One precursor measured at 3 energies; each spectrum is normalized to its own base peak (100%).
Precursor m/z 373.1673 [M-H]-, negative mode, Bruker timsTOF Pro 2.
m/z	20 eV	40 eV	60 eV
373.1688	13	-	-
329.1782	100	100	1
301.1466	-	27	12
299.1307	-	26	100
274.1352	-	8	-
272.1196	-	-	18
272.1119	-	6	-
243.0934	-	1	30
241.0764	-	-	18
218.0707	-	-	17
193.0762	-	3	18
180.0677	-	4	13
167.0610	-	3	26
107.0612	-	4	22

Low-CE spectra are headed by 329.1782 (C21H21N4-); high-CE spectra are headed by 299.1307 (C19H15N4-).
Formula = C22H22N4O2
Smiles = CCN1CC(=Cc2cc3n(n2)CCC3)c2nc3ccccc3c(C(=O)O)c2C1
